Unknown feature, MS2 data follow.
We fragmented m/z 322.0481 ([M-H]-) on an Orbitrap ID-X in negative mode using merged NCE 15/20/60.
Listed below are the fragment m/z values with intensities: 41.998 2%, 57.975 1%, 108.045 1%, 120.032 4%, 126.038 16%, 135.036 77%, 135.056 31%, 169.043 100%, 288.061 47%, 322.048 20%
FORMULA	C14H14FN3OS2
SMILES	c1cc(F)ccc1NC(=S)Nc1sc(C)c(C)c1C(N)=O
